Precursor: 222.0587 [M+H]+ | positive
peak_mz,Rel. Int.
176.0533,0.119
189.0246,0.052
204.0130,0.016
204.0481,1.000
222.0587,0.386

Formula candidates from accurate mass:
C9H5F2N5 (+0.6 ppm), C11H11NO2S (+1.7 ppm), C8H12FNO3S (-3.5 ppm), C6H6F3N5O (-4.6 ppm); 5 CHNOPSFCl formulas within 5 ppm
What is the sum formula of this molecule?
C11H11NO2S
Annotate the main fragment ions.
204.0481 C11H10NOS+, 189.0246 C10H7NOS+, 176.0533 C10H10NS+
Precursor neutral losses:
H2O (water) to 204.0481; CH2O2 (formic acid (or H2O + CO)) to 176.0533
Proposed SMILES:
Cc1ccc(C)n1-c1ccsc1C(=O)O
Compound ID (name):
3-(2,5-dimethyl-1H-pyrrol-1-yl)thiophene-2-carboxylic acid
Instrument:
Orbitrap ID-X
Energy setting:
NCE 20%
